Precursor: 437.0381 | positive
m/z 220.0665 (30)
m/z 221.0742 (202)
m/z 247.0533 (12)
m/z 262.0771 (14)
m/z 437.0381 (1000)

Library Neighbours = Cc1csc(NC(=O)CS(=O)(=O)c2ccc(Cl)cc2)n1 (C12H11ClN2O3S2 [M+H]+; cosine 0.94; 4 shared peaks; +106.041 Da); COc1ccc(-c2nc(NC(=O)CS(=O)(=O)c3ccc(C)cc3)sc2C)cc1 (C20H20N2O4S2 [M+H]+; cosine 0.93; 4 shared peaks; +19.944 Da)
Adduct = [M+H]+
Candidate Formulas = C20H16Cl2FN2O2P (-0.5 ppm), C18H19Cl2FO5S (-1.4 ppm), C19H17ClN2O4S2 (-2.3 ppm), C9H18Cl2F4N6OS2 (+2.6 ppm), C19H14ClF5O2S (-3.4 ppm); 191 CHNOPSFCl formulas within 5 ppm
Formula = C19H17ClN2O4S2
Precursor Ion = C19H18ClN2O4S2+
Groups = amide, sulfone, benzene ring, thiazole, aryl chloride
Smiles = CCOc1ccc(-c2csc(NC(=O)CS(=O)(=O)c3ccc(Cl)cc3)n2)cc1
Instrument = Orbitrap ID-X
Collision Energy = 20% (normalized)
